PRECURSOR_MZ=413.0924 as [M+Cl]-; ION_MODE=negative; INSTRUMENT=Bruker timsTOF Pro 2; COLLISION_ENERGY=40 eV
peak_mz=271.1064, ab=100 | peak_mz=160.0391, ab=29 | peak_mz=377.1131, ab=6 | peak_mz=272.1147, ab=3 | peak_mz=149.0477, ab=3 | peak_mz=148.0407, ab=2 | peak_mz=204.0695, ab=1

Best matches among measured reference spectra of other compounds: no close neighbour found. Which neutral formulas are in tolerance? C16H21F3N2O3S (+1.3 ppm), C13H26Cl2F2N4S (+1.8 ppm), C12H25Cl2FN4O4 (-1.8 ppm), C17H20FN4O3P (-7.2 ppm), C19H24ClN2O2P (-9.0 ppm); 138 CHNOPSFCl formulas within 10 ppm. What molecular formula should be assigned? C16H21F3N2O3S. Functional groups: amide; sulfonamide; benzene ring; piperidine; trifluoromethyl. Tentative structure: CCCS(=O)(=O)N1CCCC(C(=O)Nc2cccc(C(F)(F)F)c2)C1.
